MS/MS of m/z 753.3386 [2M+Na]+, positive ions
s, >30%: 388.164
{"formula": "C21H23N3O3", "instrument": "Bruker timsTOF Pro 2", "collision_energy": "40 eV", "ccs": "277.4"}
